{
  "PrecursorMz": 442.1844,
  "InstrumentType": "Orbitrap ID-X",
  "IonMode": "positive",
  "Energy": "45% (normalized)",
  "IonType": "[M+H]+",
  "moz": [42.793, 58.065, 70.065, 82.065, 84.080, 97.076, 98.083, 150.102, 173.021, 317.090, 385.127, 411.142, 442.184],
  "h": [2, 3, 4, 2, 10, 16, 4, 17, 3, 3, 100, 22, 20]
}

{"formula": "C23H22F3N5O", "groups": "amide, tertiary amine, aniline nitrogen, benzene ring, piperazine, trifluoromethyl", "smiles": "CN1CCN(c2ccc(-c3cccc(NC(=O)c4ccc(C(F)(F)F)cc4)c3)nn2)CC1"}
